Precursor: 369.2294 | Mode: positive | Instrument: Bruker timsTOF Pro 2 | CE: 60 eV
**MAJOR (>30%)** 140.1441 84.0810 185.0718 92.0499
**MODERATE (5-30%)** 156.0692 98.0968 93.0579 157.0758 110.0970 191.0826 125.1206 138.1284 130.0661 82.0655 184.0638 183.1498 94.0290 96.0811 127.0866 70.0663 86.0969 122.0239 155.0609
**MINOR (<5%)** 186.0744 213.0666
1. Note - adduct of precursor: [M+H]+
2. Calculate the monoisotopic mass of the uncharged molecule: 368.2212
3. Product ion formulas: 185.0718 C11H9N2O+, 156.0692 C10H8N2+, 140.1441 C9H18N+, 92.0499 C6H6N+, 84.0810 C5H10N+
4. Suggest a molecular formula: C21H28N4O2
5. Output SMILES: CC(C)CN1CCC(NC(=O)c2ncccc2OCc2ccncc2)CC1
6. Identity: N-[1-(2-methylpropyl)piperidin-4-yl]-3-[(pyridin-4-yl)methoxy]pyridine-2-carboxamide
